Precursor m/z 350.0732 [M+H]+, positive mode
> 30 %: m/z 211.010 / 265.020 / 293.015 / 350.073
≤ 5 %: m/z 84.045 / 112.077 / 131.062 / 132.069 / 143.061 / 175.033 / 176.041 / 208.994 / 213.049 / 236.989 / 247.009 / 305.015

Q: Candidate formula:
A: C16H16ClN3O2S
Q: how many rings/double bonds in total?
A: 10
Q: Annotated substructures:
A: amide, lactam, pyridine, thiophene, aryl chloride
Q: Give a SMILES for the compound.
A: CCN1CC(C(=O)Nc2cccnc2-c2ccc(Cl)s2)CC1=O
Q: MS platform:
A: Bruker timsTOF Pro 2
Q: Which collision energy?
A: stepped 20/40/60 eV
Q: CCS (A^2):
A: 174.7
